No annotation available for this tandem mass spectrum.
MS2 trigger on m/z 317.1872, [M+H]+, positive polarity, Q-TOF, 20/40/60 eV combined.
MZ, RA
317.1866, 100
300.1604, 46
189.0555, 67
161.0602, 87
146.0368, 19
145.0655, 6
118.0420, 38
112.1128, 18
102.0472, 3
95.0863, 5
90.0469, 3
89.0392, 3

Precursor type [M+H]+; M(neutral) = 317.1872 - 1.0073 = 316.1799 Da.
Searched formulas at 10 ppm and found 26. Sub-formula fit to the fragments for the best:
C11H24N8OS +1.7 ppm, 98%
C9H26FN6O3P +3.5 ppm, 91%
C18H24N2O3 +3.9 ppm, 100%
C8H22F2N8O3 +5.2 ppm, 77%
C13H25ClN6O +6.6 ppm, 96%
Best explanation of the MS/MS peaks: C18H24N2O3 (+3.9 ppm, RDBE 8).
Key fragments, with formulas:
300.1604 C18H22NO3+, loss of ammonia (H3N)
189.0555 C11H9O3+, loss of C7H16N2
161.0602 C10H9O2+, loss of C8H16N2O
146.0368 C9H6O2+, loss of C9H19N2O
145.0655 C10H9O+, loss of C8H16N2O2
118.0420 C8H6O+, loss of C10H19N2O2
112.1128 C7H14N+, loss of C11H11NO3
Fragmentation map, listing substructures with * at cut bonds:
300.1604 *C(C)C1CCCCN1C(=O)C1=Cc2cc(OC)ccc2OC1
189.0555 *C(=O)C1=Cc2cc(OC)ccc2OC1
161.0602 *C1=Cc2cc(OC)ccc2OC1
146.0368 *Oc1ccc2c(c1)C=C(*)CO2
Answer: C18H24N2O3, COc1ccc2c(c1)C=C(C(=O)N1CCCCC1C(C)N)CO2
